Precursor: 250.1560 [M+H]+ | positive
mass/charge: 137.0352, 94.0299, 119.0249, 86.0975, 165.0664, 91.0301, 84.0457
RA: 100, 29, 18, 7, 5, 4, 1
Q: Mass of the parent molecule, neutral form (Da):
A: 249.1477
Q: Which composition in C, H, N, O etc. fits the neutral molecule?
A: C13H19N3O2
Q: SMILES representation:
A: O=C(Nc1cccc(OCC)n1)N(CC)C1CC1
Q: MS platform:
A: Bruker timsTOF Pro 2
Q: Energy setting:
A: 40 eV
Q: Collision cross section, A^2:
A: 157.9
